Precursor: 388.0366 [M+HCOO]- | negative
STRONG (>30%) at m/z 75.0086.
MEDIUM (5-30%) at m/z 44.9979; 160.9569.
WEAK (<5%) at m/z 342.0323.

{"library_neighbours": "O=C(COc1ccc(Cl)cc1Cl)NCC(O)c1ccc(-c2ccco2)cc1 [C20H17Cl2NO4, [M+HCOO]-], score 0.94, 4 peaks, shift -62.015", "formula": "C15H15Cl2NO4", "smiles": "Cc1ccc(C(O)CNC(=O)COc2ccc(Cl)cc2Cl)o1", "instrument": "Orbitrap ID-X", "collision_energy": "NCE 20%"}
